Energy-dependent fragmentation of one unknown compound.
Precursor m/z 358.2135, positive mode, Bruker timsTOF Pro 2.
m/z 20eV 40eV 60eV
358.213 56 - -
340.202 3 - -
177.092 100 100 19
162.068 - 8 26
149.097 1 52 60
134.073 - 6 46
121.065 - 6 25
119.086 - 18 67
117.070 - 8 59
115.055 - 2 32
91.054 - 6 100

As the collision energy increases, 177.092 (C11H13O2+) gives way to 91.054 (C7H7+) as the dominant ion.
Precursor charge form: [M+H]+. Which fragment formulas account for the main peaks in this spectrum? 177.092 C11H13O2+, 162.068 C8H8N3O+, 149.097 C10H13O+, 134.073 C7H8N3+, 121.065 C8H9O+, 119.086 C9H11+, 117.070 C9H9+, 115.055 C9H7+. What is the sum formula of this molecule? C20H27N3O3. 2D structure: CCn1ccnc1C1OCCC1NCc1cc(OC)cc2c1OC(C)C2.
